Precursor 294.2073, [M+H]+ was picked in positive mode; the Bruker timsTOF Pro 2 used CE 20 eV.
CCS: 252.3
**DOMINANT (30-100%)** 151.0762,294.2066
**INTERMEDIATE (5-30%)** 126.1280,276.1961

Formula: C17H27NO3
Fragments: 276.1961 C17H26NO2+, 151.0762 C9H11O2+, 126.1280 C8H16N+
Rdbe: 5
Smiles: Cc1oc(C(C)C)cc1C(=O)N1CCC(O)CC(C)(C)C1
